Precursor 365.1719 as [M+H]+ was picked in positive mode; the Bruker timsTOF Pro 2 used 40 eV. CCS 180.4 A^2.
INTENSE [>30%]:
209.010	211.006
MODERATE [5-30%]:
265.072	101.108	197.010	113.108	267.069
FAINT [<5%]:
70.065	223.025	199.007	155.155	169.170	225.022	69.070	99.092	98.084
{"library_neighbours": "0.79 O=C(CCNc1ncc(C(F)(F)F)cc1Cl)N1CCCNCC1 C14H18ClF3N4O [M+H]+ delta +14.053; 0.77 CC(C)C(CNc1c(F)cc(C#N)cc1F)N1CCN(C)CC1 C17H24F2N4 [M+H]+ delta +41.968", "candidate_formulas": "C16H24ClF3N4 (+1.3 ppm), C18H25ClN4O2 (-5.4 ppm), C10H27Cl2FN8O (-6.2 ppm); 73 CHNOPSFCl formulas within 10 ppm", "formula": "C16H24ClF3N4", "fragments": "265.072 C11H13ClF3N2+; 209.010 C7H5ClF3N2+; 101.108 C5H13N2+", "smiles": "CC(C)C(CNc1ncc(C(F)(F)F)cc1Cl)N1CCN(C)CC1"}
